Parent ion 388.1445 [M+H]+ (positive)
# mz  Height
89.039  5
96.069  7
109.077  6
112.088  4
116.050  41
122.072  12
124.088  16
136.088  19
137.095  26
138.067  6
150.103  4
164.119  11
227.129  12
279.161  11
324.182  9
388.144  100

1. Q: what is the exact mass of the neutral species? 387.1365
2. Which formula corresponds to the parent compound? C18H21N5O3S
3. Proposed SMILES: Cc1cc(N2CCCC(NS(=O)(=O)Cc3cccc(C#N)c3)C2=O)n(C)n1
4. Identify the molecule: 1-(3-cyanophenyl)-N-[1-(1,3-dimethyl-1H-pyrazol-5-yl)-2-oxopiperidin-3-yl]methanesulfonamide
5. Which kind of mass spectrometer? Bruker timsTOF Pro 2
6. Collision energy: 20/40/60 eV combined
7. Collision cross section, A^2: 178.8
